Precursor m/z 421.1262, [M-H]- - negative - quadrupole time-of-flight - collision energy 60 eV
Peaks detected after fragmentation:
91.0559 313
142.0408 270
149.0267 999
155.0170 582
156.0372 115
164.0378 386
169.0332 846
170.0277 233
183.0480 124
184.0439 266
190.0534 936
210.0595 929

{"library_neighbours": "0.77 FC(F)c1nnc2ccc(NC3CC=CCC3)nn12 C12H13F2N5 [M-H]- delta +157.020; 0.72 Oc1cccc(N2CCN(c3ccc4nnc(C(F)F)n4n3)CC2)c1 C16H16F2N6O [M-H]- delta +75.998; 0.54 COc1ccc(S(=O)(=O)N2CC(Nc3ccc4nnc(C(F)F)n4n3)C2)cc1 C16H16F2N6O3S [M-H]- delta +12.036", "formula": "C18H20F2N6O2S", "fragments": "210.0595 C10H12NO2S-, 190.0534 C8H5FN5-, 184.0439 C6H4F2N5-, 170.0277 C7H8NO2S-, 169.0332 C6H3F2N4-, 164.0378 C6H3FN5-, 155.0170 C7H7O2S-, 149.0267 C6H2FN4-", "smiles": "Cc1ccc(S(=O)(=O)N2CCC(Nc3ccc4nnc(C(F)F)n4n3)CC2)cc1"}
